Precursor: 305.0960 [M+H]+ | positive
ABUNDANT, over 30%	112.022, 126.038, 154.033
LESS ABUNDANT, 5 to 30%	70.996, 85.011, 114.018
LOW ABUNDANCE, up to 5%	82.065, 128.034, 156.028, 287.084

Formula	C15H16N2O3S
Fragments	154.033 C7H8NOS+, 126.038 C6H8NS+, 112.022 C5H6NS+
Smiles	COC(=O)c1ccc(NC(=O)CCc2csc(C)n2)cc1
Instrument	Bruker timsTOF Pro 2
Collision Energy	40 eV
Ccs	176.4
